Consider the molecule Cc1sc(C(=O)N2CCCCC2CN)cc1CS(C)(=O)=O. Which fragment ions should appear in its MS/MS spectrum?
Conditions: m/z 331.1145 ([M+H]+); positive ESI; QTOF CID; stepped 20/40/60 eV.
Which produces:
98.0969;102
109.0113;51
110.0189;318
137.0063;132
138.0140;214
216.9997;253
235.1036;370
252.1302;107
314.0890;414
331.1150;999
CCS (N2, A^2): 184.4
